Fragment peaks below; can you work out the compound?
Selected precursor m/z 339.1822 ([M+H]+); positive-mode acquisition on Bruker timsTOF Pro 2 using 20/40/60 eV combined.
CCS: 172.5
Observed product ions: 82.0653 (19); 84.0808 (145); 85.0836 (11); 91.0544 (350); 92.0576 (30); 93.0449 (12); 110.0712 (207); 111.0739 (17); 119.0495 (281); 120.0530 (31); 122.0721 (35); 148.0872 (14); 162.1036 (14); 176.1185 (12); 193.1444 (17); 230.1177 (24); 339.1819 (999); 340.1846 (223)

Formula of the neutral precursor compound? C19H22N4O2. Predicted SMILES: c12ccccc1CC(C(=O)N1CCC(Nc3ccc(C)nn3)CC1)O2.
